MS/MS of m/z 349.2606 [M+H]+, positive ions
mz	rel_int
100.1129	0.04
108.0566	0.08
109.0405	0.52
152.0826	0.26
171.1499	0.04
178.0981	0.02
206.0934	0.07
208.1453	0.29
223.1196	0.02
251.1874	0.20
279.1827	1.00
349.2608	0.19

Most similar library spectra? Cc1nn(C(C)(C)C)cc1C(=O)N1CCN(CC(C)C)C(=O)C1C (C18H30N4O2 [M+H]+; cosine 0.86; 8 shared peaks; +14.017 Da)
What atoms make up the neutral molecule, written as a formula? C19H32N4O2
Can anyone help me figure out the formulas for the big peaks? 279.1827 C14H23N4O2+, 208.1453 C11H18N3O+, 109.0405 C5H5N2O+
What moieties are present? amide, lactam, piperazine, pyrazole
Elucidated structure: CCC(CC)n1nc(C)cc1C(=O)N1CCN(CC(C)C)C(=O)C1C
Instrument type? Bruker timsTOF Pro 2
Collision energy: stepped 20/40/60 eV
Collision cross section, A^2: 188.5
